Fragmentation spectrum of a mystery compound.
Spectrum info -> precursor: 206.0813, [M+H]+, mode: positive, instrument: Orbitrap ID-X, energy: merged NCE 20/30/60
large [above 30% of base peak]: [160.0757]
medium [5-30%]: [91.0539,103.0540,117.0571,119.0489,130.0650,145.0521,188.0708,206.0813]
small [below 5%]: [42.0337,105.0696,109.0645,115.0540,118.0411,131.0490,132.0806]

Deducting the [M+H]+ adduct from the precursor gives 206.0813 - 1.0073 = 205.0740 Da.
Within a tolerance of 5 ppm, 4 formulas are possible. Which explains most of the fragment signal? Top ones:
C11H11NO3 +0.6 ppm, 100%
C9H13F2NS +1.7 ppm, 9%
C6H12ClN5O +4.8 ppm, 7%
C8H12FNO4 -4.9 ppm, 2%
C9H13F2NS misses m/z 160.0757; C11H11NO3 gets it as C10H10NO+.
Consensus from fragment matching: C11H11NO3 (+0.6 ppm error, RDBE 7).
So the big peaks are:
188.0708 C11H10NO2+, loss of water (H2O)
160.0757 C10H10NO+, loss of formic acid (or H2O + CO) (CH2O2)
145.0521 C9H7NO+, loss of C2H5O2
132.0806 C9H10N+, loss of C2H2O3
130.0650 C9H8N+, loss of C2H4O3
119.0489 C8H7O+, loss of C3H5NO2
117.0571 C8H7N+, loss of C3H5O3
103.0540 C8H7+, loss of C3H5NO3
91.0539 C7H7+, loss of C4H5NO3; benzyl/tropylium
Observed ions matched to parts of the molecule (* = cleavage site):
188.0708 *C(=O)CN1CCc2ccccc2C1=O
160.0757 *CN1CCc2ccccc2C1=O
145.0521 *N1CCc2ccccc2C1=O
119.0489 *Cc1ccccc1C(*)=O
Our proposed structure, O=C(O)CN1CCc2ccccc2C1=O, matches the formula C11H11NO3.
